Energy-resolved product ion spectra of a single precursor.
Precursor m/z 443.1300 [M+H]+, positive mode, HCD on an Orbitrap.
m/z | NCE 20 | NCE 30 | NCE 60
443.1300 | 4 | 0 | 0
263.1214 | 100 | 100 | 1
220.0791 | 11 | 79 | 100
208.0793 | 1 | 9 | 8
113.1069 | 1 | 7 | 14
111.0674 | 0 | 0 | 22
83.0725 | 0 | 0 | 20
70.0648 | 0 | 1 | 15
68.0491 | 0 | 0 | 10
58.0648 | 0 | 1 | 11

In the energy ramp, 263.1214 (C14H19N2OS+) starts as the base peak and 220.0791 (C12H14NOS+) ends as it.
Elemental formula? C22H23ClN4O2S
Can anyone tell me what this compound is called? 1-(4-{[3-(4-CHLOROPHENYL)-1,2,4-OXADIAZOL-5-YL]METHYL}-1,4-DIAZEPAN-1-YL)-2-(PHENYLSULFANYL)ETHAN-1-ONE
Annotation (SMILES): O=C(CSc1ccccc1)N1CCCN(Cc2nc(-c3ccc(Cl)cc3)no2)CC1
